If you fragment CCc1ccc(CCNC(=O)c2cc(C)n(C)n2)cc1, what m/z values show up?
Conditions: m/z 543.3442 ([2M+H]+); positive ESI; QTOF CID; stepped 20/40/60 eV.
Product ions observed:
strong (>30%): 272.177 [C16H22N3O+]
medium (5-30%): 123.055 [C6H7N2O+] 133.102 [C10H13+]
weak (<5%): 192.112
